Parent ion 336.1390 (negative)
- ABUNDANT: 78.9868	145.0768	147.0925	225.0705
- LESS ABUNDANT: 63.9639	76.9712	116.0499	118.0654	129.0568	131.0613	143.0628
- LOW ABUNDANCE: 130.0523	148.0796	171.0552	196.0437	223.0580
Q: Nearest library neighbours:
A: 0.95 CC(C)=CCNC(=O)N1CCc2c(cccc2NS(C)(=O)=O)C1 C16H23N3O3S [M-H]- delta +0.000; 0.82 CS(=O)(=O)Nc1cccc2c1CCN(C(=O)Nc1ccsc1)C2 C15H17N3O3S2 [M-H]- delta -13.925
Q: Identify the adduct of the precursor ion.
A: [M-H]-
Q: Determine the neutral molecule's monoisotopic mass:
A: 337.1460
Q: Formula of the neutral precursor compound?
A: C16H23N3O3S
Q: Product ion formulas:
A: 225.0705 C10H13N2O2S-, 147.0925 C9H11N2-, 145.0768 C9H9N2-, 78.9868 CH3O2S-, 76.9712 CHO2S-
Q: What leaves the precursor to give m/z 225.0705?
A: C6H9NO
Q: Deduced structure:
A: CS(=O)(=O)Nc1cccc2c1CCN(C(=O)NCC1CCC1)C2
Q: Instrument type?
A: Bruker timsTOF Pro 2
Q: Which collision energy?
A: 60 eV
Q: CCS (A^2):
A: 188.4
